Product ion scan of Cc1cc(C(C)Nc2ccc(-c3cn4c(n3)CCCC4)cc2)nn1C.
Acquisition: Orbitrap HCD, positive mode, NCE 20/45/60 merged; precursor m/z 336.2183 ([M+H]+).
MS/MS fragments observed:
|| mass || norm. int. || assignment ||
|| 336.2183 || 662 || C20H26N5+ ||
|| 214.1341 || 592 || C13H16N3+ ||
|| 213.1263 || 477 || C13H15N3+ ||
|| 212.1188 || 54 || C13H14N3+ ||
|| 198.1153 || 28 || C13H14N2+ ||
|| 186.1153 || 185 || C12H14N2+ ||
|| 173.0948 || 24 || C10H11N3+ ||
|| 172.0869 || 34 || C10H10N3+ ||
|| 123.0914 || 1000 || C7H11N2+ ||
|| 82.0647 || 41 ||  ||
|| 67.0412 || 22 ||  ||
